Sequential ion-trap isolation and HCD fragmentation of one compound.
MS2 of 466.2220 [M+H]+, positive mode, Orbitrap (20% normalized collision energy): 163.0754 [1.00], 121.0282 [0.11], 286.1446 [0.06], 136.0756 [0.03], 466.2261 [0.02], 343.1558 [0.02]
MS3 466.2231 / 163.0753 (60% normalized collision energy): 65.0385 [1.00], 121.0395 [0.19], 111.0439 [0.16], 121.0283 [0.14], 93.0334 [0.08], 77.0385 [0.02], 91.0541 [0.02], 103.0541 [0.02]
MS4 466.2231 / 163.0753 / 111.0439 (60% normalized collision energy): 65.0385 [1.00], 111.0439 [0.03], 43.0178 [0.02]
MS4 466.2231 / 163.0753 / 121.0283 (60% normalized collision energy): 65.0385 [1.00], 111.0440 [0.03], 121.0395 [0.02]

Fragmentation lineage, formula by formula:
C27H32NO6+, minus C17H21NO4 gives C10H11O2+, minus C4H4 gives C6H7O2+
C27H32NO6+, minus C17H21NO4 gives C10H11O2+, minus C3H6 gives C7H5O2+
Question: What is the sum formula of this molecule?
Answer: C27H31NO6
Question: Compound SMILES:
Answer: COc1ccc(OCC(O)CN(C(=O)c2ccc(OC(C)C)cc2)c2ccc(OC)cc2)cc1
